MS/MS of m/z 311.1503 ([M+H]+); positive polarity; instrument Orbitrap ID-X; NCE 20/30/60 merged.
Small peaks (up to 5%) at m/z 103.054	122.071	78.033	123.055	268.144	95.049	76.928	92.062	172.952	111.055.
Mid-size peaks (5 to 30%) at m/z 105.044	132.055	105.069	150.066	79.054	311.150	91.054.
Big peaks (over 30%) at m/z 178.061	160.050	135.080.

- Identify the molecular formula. C17H18N4O2
- Structural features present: amide, methoxy, benzene ring, pyrazole, pyrimidine
- SMILES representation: COc1cc(C)cc(CNC(=O)c2cnn3ccc(C)nc23)c1
